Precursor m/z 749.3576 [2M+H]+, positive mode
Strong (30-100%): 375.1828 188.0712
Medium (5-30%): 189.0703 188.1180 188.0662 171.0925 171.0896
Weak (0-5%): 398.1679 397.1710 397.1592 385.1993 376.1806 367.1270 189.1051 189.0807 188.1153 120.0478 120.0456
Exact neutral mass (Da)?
374.1743
State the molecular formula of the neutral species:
C22H22N4O2
Any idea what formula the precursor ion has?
C44H45N8O4+
Functional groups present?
amide, benzene ring, pyrrolidine, imidazole
Give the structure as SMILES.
O=C(Nc1ccc(C(=O)N2CCCC2c2nc3ccccc3[nH]2)cc1)C1CC1
MS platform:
Bruker timsTOF Pro 2
Collision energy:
60 eV
CCS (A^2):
268.1
